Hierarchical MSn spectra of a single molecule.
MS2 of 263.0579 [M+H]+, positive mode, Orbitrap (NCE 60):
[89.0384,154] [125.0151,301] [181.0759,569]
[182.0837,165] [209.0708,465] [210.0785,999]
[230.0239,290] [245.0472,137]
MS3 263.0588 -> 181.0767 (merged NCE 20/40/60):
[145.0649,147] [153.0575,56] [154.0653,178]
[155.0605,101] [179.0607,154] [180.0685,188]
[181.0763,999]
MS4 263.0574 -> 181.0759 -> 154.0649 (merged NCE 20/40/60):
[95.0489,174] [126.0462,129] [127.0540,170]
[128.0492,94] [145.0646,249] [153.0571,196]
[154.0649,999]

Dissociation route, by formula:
C13H12ClN2O2+ -(CH3ClO2)-> C12H9N2+ -(CHN)-> C11H8N+
{"formula": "C13H11ClN2O2", "name": "Clonixin", "smiles": "Cc1c(Cl)cccc1Nc1ncccc1C(=O)O"}
